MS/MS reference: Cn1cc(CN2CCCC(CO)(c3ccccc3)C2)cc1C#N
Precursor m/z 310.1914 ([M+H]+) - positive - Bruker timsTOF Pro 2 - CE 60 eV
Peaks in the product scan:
119.061 (100), 92.050 (23), 78.034 (8), 103.030 (8), 118.053 (6), 65.039 (5)
CCS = 177.2
